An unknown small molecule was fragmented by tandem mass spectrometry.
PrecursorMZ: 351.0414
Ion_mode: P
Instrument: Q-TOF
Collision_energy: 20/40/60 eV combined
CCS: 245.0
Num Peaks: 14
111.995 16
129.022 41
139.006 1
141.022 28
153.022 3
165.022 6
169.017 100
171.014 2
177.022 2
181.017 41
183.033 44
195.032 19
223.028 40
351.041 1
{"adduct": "[M+H]+", "formula": "C15H12Cl2N4O2", "smiles": "c1(Cl)cccnc1NC(=O)C1CC1C(=O)Nc1ncccc1Cl"}
